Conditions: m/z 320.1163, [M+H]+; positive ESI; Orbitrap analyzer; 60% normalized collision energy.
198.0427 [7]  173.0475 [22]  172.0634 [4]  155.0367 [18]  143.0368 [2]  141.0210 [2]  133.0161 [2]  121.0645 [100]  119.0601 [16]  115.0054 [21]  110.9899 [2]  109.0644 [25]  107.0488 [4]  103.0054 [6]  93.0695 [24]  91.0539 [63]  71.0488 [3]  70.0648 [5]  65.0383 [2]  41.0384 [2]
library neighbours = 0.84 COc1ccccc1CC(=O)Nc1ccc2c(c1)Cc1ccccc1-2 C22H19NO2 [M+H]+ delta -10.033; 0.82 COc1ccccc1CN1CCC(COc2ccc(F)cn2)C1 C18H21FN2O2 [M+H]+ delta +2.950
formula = C16H18ClN3O2
precursor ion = C16H19ClN3O2+
fragments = 121.0645 C8H9O+, 109.0644 C7H9O+, 91.0539 C7H7+
smiles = COc1ccccc1CC(=O)N1CC(Cn2cc(Cl)cn2)C1
